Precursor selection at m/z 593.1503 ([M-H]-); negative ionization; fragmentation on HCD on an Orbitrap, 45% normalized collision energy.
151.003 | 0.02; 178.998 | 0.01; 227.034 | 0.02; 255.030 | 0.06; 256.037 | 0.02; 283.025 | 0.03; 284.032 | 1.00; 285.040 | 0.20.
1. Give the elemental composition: C27H30O15
2. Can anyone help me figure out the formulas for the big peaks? 285.040 C15H9O6-, 284.032 C15H8O6-, 255.030 C14H7O5-
3. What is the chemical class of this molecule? Phenylpropanoids and polyketides / Flavonoids
4. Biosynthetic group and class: Shikimates and Phenylpropanoids > Flavonoids > Flavonols
5. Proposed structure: CC1OC(Oc2c(-c3ccc(O)cc3)oc3cc(O)cc(O)c3c2=O)C(OC2OC(CO)C(O)C(O)C2O)C(O)C1O
6. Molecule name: Kaempferol-3-O-glucosyl(1-2)rhamnoside
